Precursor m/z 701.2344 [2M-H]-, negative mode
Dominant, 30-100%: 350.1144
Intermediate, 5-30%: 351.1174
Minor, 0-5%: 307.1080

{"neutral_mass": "351.1219", "formula": "C19H17N3O4", "precursor_ion": "C38H33N6O8-", "smiles": "O=C(COc1ccc2c(c1)CCC2)Nc1cccc(-c2noc(=O)[nH]2)c1", "instrument": "Bruker timsTOF Pro 2", "collision_energy": "40 eV", "ccs": "256.3"}
